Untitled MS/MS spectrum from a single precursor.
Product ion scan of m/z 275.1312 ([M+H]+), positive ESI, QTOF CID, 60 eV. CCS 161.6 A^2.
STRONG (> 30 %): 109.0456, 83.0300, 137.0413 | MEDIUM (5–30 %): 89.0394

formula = C14H15FN4O
smiles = Cc1ccc(F)c(C(=O)Nc2nnc(C3CC3)n2C)c1
name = N-(5-cyclopropyl-4-methyl-4H-1,2,4-triazol-3-yl)-2-fluoro-5-methylbenzamide
